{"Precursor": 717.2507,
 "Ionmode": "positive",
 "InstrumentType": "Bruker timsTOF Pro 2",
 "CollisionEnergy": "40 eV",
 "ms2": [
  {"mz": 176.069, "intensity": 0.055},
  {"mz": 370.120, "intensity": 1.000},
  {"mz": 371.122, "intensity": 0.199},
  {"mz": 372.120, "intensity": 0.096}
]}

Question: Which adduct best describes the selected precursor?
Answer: [2M+Na]+
Question: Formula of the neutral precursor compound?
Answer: C17H21N3O3S
Question: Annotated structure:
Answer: Cc1cc(-c2csc(NC(=O)CCCNC(=O)C3CC3)n2)c(C)o1
